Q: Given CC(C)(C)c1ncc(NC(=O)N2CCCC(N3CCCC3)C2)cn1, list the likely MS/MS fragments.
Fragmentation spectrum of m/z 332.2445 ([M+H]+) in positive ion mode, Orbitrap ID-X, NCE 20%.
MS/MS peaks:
SHORT: 72.0807	181.1336	261.1709
MEDIUM: 84.0807
TALL: 155.1542	178.0975	332.2441
